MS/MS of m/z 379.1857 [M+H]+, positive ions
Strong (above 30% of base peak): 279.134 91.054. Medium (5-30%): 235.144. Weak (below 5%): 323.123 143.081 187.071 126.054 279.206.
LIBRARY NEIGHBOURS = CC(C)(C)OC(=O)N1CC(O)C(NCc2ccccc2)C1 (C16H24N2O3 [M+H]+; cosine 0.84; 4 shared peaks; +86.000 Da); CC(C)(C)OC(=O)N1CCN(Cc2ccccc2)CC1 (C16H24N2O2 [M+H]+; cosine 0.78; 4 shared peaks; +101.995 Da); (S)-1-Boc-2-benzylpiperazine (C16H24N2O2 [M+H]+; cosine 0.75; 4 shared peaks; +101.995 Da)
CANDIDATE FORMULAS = C16H30ClF3O4 (-0.1 ppm), C17H28F2N2O3S (-1.2 ppm), C14H26F4N2O5 (+1.7 ppm), C19H26N2O6 (-1.8 ppm), C11H28ClFN6O5 (-2.5 ppm); 40 CHNOPSFCl formulas within 5 ppm
FORMULA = C19H26N2O6
FRAGMENTS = 279.134 C14H19N2O4+, 235.144 C13H19N2O2+, 91.054 C7H7+
SMILES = c1(COC(=O)N2CC(NC(=O)OC(C)(C)C)CC2C(=O)OC)ccccc1
INSTRUMENT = Orbitrap ID-X
COLLISION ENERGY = NCE 15
